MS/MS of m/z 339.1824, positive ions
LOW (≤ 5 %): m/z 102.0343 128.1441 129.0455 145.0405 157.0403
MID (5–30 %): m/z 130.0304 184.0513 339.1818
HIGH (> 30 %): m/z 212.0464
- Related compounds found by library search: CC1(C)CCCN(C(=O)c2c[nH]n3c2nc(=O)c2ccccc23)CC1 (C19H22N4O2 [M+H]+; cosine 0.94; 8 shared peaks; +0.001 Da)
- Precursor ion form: [M+H]+
- Which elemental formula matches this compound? C19H22N4O2
- Annotate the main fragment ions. 212.0464 C11H6N3O2+, 184.0513 C10H6N3O+, 128.1441 C8H18N+
- Functional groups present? amide, benzene ring, pyrazole, pyrimidine
- What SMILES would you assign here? CC1CCCC(C)N(C(=O)c2c[nH]n3c2nc(=O)c2ccccc23)C1
- Instrument: Bruker timsTOF Pro 2
- CE: 20/40/60 eV combined
- CCS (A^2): 179.3
